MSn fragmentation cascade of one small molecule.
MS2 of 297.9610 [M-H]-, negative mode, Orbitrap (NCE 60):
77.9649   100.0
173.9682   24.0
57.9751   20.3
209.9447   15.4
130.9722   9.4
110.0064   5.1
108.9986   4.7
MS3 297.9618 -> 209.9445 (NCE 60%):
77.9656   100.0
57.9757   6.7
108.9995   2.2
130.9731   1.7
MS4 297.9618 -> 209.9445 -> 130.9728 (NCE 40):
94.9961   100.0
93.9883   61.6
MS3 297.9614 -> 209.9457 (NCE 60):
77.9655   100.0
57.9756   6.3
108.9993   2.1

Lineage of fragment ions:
C8H9ClNO5S2- -(C3H4O3)-> C5H5ClNO2S2- -(HNO2S)-> C5H4ClS-
{"formula": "C8H10ClNO5S2", "smiles": "Cc1cc(S(=O)(=O)NCC(O)C(=O)O)sc1Cl"}
